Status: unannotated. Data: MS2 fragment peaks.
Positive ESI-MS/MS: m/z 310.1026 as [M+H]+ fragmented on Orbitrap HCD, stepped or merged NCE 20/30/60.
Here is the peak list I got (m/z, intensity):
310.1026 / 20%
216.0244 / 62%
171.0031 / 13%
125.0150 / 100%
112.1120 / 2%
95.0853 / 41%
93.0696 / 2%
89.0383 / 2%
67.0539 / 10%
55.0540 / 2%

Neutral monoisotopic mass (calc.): 309.0954
For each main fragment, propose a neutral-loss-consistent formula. 216.0244 C9H11ClNOS+; 171.0031 C8H8ClS+; 125.0150 C7H6Cl+; 95.0853 C7H11+; 67.0539 C5H7+
Elemental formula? C16H20ClNOS
From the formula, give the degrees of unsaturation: 7
Groups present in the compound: amide, thioether, benzene ring, aryl chloride
Predicted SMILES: O=C(CSCc1ccccc1Cl)NC1CC2CCC1C2
